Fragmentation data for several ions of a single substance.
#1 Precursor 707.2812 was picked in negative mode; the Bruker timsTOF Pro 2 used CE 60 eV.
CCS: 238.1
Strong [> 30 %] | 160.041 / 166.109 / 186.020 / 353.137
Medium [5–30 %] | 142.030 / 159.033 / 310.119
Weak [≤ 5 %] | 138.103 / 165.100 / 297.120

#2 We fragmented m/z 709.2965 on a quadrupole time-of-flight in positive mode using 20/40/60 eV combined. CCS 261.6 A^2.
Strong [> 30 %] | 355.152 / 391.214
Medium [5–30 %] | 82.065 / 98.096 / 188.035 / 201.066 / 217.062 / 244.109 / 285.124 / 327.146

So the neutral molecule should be 354.1442 from 707.2812 as [2M-H]-, 354.1446 from 709.2965 as [2M+H]+.
formula	C17H18N6O3
fragments	from the [2M+H]+ precursor, 355.152 C17H19N6O3+; 285.124 C16H17N2O3+; 201.066 C11H9N2O2+; 188.035 C10H6NO3+; 82.065 C5H8N+
smiles	O=C(c1cc(-c2cccc(O)c2)on1)N1CCC(Cc2nnn[nH]2)CC1
